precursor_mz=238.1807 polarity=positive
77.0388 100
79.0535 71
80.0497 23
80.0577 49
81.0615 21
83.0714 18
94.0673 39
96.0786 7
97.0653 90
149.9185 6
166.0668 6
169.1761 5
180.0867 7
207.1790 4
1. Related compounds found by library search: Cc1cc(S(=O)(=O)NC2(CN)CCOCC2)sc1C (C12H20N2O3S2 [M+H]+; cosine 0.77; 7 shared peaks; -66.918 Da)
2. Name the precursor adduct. [M+H-H2O]+
3. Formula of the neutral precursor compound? C14H25NO3
4. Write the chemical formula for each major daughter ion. 97.0653 C6H9O+; 79.0535 C6H7+; 77.0388 C6H5+
5. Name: 2-cyclohexyl-N-[(4-hydroxyoxan-4-yl)methyl]acetamide
6. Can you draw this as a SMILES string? O=C(CC1CCCCC1)NCC1(O)CCOCC1
7. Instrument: Bruker timsTOF Pro 2
8. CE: 60 eV
9. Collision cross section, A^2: 164.2
